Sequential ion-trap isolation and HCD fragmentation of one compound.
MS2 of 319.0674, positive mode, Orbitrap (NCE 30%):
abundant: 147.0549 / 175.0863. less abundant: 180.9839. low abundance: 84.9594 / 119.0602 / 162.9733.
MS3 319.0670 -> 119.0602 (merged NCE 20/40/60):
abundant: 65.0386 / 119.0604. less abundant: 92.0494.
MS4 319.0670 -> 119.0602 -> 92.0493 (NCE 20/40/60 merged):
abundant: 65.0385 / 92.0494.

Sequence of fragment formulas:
C16H16ClN2OS+ -(C9H9ClOS)-> C7H7N2+ -(CHN)-> C6H6N+
1. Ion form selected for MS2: [M+H]+
2. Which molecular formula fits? C16H15ClN2OS
3. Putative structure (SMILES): O=c1[nH]c2ccccc2n1CCCSc1ccc(Cl)cc1
